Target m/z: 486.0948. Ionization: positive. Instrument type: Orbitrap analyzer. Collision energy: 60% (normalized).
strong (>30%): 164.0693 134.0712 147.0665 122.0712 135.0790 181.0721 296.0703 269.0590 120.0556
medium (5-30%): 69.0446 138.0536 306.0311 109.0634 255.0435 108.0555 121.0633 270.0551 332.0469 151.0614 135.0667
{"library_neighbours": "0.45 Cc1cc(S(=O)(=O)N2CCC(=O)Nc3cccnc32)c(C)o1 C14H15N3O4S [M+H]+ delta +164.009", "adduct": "[M+H]+", "formula": "C20H17Cl2N9O2", "fragments": "181.0721 C7H9N4O2+, 147.0665 C7H7N4+, 135.0790 C7H9N3+, 134.0712 C7H8N3+, 122.0712 C6H8N3+", "class": "Organoheterocyclic compounds > Diazines > Pyrimidines and pyrimidine derivatives", "smiles": "Nc1nc(NCCNc2ncc(-n3ccnc3)c(-c3ccc(Cl)cc3Cl)n2)ccc1[N+](=O)[O-]"}
